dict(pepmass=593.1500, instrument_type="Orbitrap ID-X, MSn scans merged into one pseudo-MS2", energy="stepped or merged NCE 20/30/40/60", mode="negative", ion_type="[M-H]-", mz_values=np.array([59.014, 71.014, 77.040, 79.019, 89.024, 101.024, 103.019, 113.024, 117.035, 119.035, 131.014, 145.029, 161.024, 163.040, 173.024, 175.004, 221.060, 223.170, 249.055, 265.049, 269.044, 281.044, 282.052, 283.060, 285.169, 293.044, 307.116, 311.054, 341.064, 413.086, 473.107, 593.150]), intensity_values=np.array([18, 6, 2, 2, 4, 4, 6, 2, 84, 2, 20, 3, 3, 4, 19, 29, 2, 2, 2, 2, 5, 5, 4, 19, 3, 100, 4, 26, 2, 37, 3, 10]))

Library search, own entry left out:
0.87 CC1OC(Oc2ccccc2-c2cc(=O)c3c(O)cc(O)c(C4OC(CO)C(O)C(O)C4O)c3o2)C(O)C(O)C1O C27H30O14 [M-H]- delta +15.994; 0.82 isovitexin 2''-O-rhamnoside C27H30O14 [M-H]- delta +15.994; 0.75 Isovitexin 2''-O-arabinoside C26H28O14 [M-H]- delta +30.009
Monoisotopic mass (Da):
594.1585
Possible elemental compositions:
C27H30O15 (-2.0 ppm), C26H31ClN4O8S (+3.6 ppm), C24H27FN6O9S (+4.8 ppm); 448 CHNOPSFCl formulas within 5 ppm
Formula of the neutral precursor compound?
C27H30O15
Main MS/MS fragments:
413.086 C21H17O9-, 311.054 C17H11O6-, 293.044 C17H9O5-, 283.060 C16H11O5-, 175.004 C9H3O4-, 173.024 C10H5O3-, 131.014 C8H3O2-, 59.014 C2H3O2-
What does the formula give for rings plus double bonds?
13
State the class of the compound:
Phenylpropanoids and polyketides > Flavonoids > Flavonoid glycosides
In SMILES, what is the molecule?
O=c1cc(-c2ccc(O)cc2)oc2c(C3OC(CO)C(O)C(O)C3OC3OC(CO)C(O)C(O)C3O)c(O)cc(O)c12
Biological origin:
Cannabis sativa, Trollius ledebouri, Adonis aleppica
